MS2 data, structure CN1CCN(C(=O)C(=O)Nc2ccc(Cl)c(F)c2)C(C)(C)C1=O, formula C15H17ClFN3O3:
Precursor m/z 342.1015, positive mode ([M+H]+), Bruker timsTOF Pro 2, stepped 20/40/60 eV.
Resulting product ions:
strong (>30%): 256.0655 [C11H12ClFN3O+] 342.1019 [C15H18ClFN3O3+]
medium (5-30%): 126.0917 [C7H12NO+] 69.0343 [C4H5O+] 95.0611 138.0665 [C6H8N3O+] 243.0332 [C10H9ClFN2O2+] 257.0494 [C11H11ClFN2O2+]
weak (<5%): 314.1071 [C14H18ClFN3O2+] 232.1338 169.0977 83.0611 [C4H7N2+]
CCS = 184.1
